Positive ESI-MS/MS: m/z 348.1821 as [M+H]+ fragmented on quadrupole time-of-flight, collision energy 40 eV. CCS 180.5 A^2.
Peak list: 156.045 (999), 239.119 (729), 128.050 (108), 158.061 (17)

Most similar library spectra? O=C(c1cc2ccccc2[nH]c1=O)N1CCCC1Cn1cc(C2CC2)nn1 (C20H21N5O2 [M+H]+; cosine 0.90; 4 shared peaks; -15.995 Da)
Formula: C20H21N5O
Output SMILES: O=C(c1cccc2cccnc12)N1CCCC1Cn1cc(C2CC2)nn1
